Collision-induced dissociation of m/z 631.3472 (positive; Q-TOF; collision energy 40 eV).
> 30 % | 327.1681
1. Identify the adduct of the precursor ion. [2M+Na]+
2. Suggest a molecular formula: C17H24N2O3
